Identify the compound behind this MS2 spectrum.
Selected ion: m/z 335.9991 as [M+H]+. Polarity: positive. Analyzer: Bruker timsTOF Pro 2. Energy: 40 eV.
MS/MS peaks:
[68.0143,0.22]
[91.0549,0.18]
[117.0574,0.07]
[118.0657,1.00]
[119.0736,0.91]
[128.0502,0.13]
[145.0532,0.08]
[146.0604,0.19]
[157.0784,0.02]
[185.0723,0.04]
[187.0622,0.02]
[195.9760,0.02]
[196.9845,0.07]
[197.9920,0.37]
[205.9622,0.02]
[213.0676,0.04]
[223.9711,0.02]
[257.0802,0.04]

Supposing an [M+H]+ ion, M works out to 335.9991 - 1.0073 = 334.9918 Da.
Allowing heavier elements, C13H10BrN3O3 fits at +3.8 ppm (RDBE 10).
Fragment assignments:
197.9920 C8H9BrN+, loss of C5H2N2O3
146.0604 C9H8NO+, loss of C4H3BrN2O2
119.0736 C8H9N+, loss of C5H2BrN2O3
118.0657 C8H8N+, loss of C5H3BrN2O3
68.0143 C3H2NO+, loss of C10H9BrN2O2
Explained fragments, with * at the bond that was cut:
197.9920 *N1CCc2cccc(Br)c21
146.0604 *C(=O)N1CCc2cccc(*)c21
119.0736 *c1cccc2c1N(*)CC2
118.0657 *c1cccc2c1N(*)CC2
The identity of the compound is NC(=O)c1cc(C(=O)N2CCc3cccc(Br)c32)on1, formula C13H10BrN3O3.
